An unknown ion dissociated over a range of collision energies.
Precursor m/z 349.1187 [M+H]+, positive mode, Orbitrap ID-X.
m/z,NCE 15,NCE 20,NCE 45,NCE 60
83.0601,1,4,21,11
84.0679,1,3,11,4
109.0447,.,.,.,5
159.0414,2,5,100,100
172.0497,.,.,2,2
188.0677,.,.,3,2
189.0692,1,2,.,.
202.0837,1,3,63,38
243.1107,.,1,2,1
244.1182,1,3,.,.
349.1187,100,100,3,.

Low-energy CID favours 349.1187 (C15H20F3N2O2S+), whereas high-energy CID favours 159.0414 (C8H6F3+).
{"fragments": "202.0837 C10H11F3N+; 159.0414 C8H6F3+; 84.0679 C4H8N2+; 83.0601 C4H7N2+", "formula": "C15H19F3N2O2S", "smiles": "O=S(=O)(C1CC1)N1CCN(Cc2cccc(C(F)(F)F)c2)CC1"}
